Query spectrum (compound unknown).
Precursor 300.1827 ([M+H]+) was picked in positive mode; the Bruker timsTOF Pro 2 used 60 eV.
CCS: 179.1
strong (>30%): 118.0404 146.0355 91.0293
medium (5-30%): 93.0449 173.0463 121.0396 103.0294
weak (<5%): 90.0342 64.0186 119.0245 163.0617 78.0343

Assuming [M+H]+, what neutral mass results? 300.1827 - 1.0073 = 299.1754 Da.
With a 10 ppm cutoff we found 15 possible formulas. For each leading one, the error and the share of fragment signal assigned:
C13H22FN5O2 -1.1 ppm, 28%
C16H21N5O +2.7 ppm, 100%
C14H26N3O2P -2.8 ppm, 28%
C16H29NS2 +4.3 ppm, 9%
C13H25N5OS -8.5 ppm, 28%
We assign C16H21N5O, which fits the MS/MS peaks best (+2.7 ppm; RDBE = 9).
Peak-by-peak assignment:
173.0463 C8H5N4O+, loss of C8H17N
121.0396 C6H5N2O+, loss of C10H17N3
103.0294 C6H3N2+, loss of C10H19N3O
93.0449 C5H5N2+, loss of C11H17N3O
91.0293 C5H3N2+, loss of C11H19N3O
Suggested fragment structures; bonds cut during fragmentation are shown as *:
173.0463 *C(=O)c1cccnc1-n1cncn1
121.0396 *NC(=O)c1cccnc1*
Solution: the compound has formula C16H21N5O and SMILES C1CCCCCC(NC(=O)c2cccnc2-n2cncn2)C1.
